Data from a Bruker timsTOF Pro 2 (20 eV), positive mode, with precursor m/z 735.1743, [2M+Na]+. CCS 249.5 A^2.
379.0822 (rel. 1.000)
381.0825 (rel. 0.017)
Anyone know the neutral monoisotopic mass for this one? 356.0928. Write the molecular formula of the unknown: C19H17ClN2O3.
